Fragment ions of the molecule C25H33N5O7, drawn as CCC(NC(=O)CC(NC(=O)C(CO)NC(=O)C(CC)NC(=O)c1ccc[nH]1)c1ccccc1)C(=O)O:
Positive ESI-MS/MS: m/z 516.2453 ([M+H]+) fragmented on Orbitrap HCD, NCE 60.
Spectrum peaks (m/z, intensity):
Abundant (over 30%): m/z 94.0285 [C5H4NO+]; 131.0490 [C9H7O+]; 106.0649 [C7H8N+]; 105.0696 [C8H9+]; 58.0650 [C3H8N+]
Less abundant (5 to 30%): m/z 151.0865 [C8H11N2O+]; 102.0547 [C4H8NO2+]; 192.1020 [C11H14NO2+]; 193.0974 [C10H13N2O2+]; 60.0442 [C2H6NO+]; 103.0540 [C8H7+]; 146.0964 [C10H12N+]; 87.0550 [C3H7N2O+]
Low abundance (up to 5%): m/z 107.0490; 79.0540 [C6H7+]; 175.0867 [C10H11N2O+]
